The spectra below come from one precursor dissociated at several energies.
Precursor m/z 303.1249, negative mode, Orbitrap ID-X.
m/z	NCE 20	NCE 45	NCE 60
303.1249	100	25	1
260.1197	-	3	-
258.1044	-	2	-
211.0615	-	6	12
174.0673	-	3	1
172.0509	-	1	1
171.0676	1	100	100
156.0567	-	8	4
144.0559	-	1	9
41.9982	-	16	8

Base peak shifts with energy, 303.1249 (C18H15N4O-) first, then 171.0676 (C9H7N4-) at the top of the ramp.
Question: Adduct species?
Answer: [M-H]-
Question: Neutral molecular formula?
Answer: C18H16N4O
Question: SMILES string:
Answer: O=C(CCc1ccccc1)Nc1cnc(-c2cccnc2)nc1
Question: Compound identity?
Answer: 3-PHENYL-N-[2-(PYRIDIN-3-YL)PYRIMIDIN-5-YL]PROPANAMIDE
